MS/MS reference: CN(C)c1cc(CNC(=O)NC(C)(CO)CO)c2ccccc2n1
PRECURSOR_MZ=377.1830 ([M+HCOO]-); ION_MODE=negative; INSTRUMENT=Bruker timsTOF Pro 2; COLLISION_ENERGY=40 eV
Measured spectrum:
100.040:999[C4H6NO2-] 104.072:119[C4H10NO2-] 107.060:79 130.050:271 171.089:157 171.095:105[C11H11N2-] 185.109:107[C12H13N2-] 200.111:135 200.120:100 226.091:110 226.100:121[C13H12N3O-]
CCS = 193.9
